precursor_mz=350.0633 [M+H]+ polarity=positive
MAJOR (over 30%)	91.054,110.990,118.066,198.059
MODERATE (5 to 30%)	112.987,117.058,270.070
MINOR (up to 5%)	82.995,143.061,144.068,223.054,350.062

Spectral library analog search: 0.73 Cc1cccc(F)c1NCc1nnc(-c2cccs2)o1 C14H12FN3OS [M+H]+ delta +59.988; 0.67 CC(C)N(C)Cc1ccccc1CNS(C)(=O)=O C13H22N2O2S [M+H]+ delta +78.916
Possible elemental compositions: C15H15N3O3S2 (+1.5 ppm), C18H11F4NS (+3.4 ppm), C18H6F3N5 (-4.3 ppm), C11H15ClF3NO6 (+5.8 ppm); 106 CHNOPSFCl formulas within 10 ppm
Best-fit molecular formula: C15H15N3O3S2
What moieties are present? sulfone; aniline nitrogen; benzene ring; thiophene
Structure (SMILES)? c1(CNc2ccccc2CS(C)(=O)=O)noc(-c2cccs2)n1
Instrument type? Bruker timsTOF Pro 2
Which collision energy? stepped 20/40/60 eV
Collision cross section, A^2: 171.8
